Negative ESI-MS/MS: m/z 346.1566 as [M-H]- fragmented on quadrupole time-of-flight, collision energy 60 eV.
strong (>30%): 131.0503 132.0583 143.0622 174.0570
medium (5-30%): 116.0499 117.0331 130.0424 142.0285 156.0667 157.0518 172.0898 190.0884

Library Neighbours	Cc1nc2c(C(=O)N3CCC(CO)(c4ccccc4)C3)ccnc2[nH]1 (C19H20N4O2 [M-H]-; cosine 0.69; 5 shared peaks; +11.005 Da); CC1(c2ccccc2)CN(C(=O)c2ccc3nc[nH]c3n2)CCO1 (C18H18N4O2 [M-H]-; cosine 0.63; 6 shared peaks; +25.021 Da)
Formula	C21H21N3O2
Smiles	COc1ccc(C2CC2C(=O)NCc2ncc(-c3ccccc3)[nH]2)cc1
Name	2-(4-methoxyphenyl)-N-[(5-phenyl-1H-imidazol-2-yl)methyl]cyclopropane-1-carboxamide
